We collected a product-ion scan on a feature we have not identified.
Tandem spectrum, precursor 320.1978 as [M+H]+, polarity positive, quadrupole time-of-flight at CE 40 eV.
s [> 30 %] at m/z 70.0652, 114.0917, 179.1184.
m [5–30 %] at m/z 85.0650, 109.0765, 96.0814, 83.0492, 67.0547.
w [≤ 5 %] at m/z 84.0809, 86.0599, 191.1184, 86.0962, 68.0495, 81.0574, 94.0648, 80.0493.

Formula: C17H25N3O3
Groups: amide, secondary amine, benzene ring
Smiles: C1CCC(CNCC(=O)Nc2ccc(NC(=O)C(C)C)cc2)O1
